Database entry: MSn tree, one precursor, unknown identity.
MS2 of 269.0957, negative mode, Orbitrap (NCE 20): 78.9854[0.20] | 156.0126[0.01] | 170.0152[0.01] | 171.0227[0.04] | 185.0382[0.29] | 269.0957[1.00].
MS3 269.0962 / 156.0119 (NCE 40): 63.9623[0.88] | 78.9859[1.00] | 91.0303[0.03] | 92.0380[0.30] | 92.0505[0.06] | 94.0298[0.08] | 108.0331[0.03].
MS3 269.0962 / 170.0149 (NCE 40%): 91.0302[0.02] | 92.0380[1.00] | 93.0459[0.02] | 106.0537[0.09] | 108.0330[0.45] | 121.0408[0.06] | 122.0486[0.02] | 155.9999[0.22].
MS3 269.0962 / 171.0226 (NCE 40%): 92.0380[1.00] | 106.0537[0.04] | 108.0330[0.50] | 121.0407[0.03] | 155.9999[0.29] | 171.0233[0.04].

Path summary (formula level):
C12H17N2O3S-, minus C6H11NO gives C6H6NO2S-
C12H17N2O3S-, minus C6H11O gives C6H6N2O2S-
C12H17N2O3S-, minus C6H10O gives C6H7N2O2S-
What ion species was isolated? [M-H]-
Based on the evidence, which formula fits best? C12H18N2O3S
SMILES: CS(=O)(=O)c1ccc(NCC2(O)CCCC2)nc1
